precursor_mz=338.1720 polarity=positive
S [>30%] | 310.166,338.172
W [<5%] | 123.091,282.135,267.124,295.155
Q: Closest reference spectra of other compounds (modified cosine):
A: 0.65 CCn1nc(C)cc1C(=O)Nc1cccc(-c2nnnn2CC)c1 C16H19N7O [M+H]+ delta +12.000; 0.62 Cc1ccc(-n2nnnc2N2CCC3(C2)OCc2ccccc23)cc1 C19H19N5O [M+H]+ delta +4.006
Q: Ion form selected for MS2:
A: [M+H]+
Q: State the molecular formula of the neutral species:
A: C17H19N7O
Q: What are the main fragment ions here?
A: 123.091 C7H11N2+
Q: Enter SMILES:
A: CCn1nnnc1-c1cccc(NC(=O)c2cnc3n2CCCC3)c1
Q: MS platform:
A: Orbitrap ID-X
Q: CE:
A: 15% (normalized)
